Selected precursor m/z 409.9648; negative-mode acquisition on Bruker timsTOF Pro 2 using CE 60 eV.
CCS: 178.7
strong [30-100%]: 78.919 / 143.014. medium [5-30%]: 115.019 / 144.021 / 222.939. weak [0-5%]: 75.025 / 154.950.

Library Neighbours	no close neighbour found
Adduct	[M-H]-
Formula	C17H9BrF3NO3
Diagnostic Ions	78.919 = bromide
Smiles	c1cc(Br)cc2oc(C(=O)Nc3ccccc3C(F)(F)F)cc(=O)c12
